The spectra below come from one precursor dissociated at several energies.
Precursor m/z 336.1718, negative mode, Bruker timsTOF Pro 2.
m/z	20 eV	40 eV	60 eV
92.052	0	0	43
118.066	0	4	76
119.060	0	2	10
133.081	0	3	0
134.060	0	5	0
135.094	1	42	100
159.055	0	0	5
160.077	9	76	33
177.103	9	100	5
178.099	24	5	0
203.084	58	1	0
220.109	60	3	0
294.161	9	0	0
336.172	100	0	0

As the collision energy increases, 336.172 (C20H22N3O2-) gives way to 135.094 (C8H11N2-) as the dominant ion.
Adduct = [M-H]-
Formula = C20H23N3O2
Smiles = CC(=O)Nc1cccc(C(C)NC(=O)NC2Cc3ccccc3C2)c1
